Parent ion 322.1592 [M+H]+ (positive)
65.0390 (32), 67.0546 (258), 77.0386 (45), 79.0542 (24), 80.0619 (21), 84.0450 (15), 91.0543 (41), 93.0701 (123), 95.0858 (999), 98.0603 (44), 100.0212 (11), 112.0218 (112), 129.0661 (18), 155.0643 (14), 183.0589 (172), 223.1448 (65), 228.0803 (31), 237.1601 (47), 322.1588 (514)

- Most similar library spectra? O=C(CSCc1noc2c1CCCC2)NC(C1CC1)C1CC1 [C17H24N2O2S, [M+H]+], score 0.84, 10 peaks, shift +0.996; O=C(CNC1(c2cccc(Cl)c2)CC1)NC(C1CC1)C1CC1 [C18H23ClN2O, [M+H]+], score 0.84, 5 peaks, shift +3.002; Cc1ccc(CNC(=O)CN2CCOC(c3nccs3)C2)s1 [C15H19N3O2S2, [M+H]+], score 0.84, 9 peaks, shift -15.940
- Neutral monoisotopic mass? 321.1511
- What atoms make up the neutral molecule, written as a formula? C16H23N3O2S
- Which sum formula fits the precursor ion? C16H24N3O2S+
- Unsaturation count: 7
- Top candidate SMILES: C(C(=O)NC(C1CC1)C1CC1)N1CCOC(c2nccs2)C1
- Which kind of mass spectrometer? Bruker timsTOF Pro 2
- CE: 20/40/60 eV combined
- Collision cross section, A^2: 177.7
